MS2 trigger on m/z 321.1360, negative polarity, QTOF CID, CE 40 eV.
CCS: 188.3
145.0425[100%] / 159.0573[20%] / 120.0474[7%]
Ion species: [M-H]-
Exact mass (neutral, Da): 322.1430
Which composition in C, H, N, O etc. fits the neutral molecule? C18H18N4O2
Note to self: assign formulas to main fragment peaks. 159.0573 C9H7N2O-; 145.0425 C8H5N2O-; 120.0474 C7H6NO-
Which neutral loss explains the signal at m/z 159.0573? C9H10N2O
Which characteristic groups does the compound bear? amide; benzene ring
Predicted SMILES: Cc1cccc(C(=O)NCCNc2noc(-c3ccccc3)n2)c1
Annotated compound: 3-methyl-N-{2-[(5-phenyl-1,2,4-oxadiazol-3-yl)amino]ethyl}benzamide
